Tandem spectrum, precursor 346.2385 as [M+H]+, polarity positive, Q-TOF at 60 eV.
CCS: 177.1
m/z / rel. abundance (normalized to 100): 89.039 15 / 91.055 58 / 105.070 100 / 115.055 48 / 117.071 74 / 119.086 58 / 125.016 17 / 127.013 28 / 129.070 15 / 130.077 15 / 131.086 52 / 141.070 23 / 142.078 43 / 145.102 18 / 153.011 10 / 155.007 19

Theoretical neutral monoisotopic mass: 345.2304
What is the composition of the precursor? C21H32NO3+
Key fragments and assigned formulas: 131.086 C10H11+, 119.086 C9H11+, 117.071 C9H9+, 105.070 C8H9+, 91.055 C7H7+
Q: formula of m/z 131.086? C10H11+
Which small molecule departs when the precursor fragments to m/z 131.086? C11H21NO3
Molecular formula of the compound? C21H31NO3
Ring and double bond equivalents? 7
Functional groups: amide; alcohol; benzene ring
Resolved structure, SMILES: C(=O)(N1CCC(O)CC(C)(C)C1)C1(c2ccccc2C)CCOCC1
